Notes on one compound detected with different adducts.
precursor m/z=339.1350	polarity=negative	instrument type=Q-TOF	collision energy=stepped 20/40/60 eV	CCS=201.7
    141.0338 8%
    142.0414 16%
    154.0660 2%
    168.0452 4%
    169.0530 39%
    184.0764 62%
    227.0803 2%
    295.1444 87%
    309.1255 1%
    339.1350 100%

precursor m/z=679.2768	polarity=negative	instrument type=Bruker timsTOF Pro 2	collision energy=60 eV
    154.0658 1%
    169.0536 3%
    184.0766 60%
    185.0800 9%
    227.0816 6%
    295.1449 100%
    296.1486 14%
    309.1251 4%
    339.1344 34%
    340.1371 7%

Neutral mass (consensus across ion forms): 340.1423 from 339.1350 as [M-H]-, 340.1420 from 679.2768 as [2M-H]-
Formula	C19H20N2O4
Fragments	from the [M-H]- precursor, 295.1444 C18H19N2O2-; 184.0764 C12H10NO-; 168.0452 C11H6NO-
Smiles	O(C)c1ccc(-c2cncc(C(=O)N3CCC(C)(C(=O)O)C3)c2)cc1
